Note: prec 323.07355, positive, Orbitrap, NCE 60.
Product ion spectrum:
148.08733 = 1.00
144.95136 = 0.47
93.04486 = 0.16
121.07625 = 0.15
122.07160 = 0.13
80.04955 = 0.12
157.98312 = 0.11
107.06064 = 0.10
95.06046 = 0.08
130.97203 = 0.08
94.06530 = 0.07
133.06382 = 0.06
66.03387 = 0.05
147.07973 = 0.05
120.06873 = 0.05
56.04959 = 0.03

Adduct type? [M+H]+
Which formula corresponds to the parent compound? C14H15ClN4OS
Structure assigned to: 5-chloro-N-methyl-N-[1-(6-methylpyridazin-3-yl)azetidin-3-yl]thiophene-2-carboxamide
Which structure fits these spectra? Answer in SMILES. Cc1ccc(N2CC(N(C)C(=O)c3ccc(Cl)s3)C2)nn1
